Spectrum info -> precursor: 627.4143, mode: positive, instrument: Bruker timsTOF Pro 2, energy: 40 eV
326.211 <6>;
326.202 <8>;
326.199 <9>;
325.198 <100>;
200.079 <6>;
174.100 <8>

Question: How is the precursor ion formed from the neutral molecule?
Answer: [2M+Na]+
Question: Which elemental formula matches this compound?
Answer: C17H26N4O
Question: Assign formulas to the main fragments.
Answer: 325.198 C17H26N4NaO+; 200.079 C9H11N3NaO+; 174.100 C8H13N3Na+
Question: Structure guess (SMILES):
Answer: CN(C)Cc1ccnc(NC(=O)NC2CCCC3(CC3)C2)c1
